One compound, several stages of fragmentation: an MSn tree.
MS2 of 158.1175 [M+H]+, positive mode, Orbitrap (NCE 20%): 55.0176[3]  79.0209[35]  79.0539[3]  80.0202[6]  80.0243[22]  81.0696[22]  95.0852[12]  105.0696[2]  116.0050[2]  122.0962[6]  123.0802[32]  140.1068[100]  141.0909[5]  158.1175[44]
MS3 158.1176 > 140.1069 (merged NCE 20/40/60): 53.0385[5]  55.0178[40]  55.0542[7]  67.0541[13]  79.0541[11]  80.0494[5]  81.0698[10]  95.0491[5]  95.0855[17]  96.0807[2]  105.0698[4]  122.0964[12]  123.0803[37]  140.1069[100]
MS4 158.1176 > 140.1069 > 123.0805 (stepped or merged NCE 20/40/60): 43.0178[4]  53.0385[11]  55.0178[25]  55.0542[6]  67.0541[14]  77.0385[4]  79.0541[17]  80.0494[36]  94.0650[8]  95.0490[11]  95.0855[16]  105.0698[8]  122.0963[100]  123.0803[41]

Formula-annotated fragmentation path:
C8H16NO2+ -(H2O)-> C8H14NO+ -(H3N)-> C8H11O+
Q: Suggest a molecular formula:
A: C8H15NO2
Q: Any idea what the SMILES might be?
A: NCC1(CC(=O)O)CCCC1
Q: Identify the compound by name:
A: Gababutin
